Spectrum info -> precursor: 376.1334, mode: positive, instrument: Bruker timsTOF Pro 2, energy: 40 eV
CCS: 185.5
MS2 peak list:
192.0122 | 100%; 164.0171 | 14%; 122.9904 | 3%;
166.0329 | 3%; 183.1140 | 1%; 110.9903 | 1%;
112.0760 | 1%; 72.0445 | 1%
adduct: [M+H]+
formula: C18H21N3O4S
smiles: Cc1sc(-c2ccco2)nc1C(=O)N1C(C(=O)N(C)C)CC2OCCC21
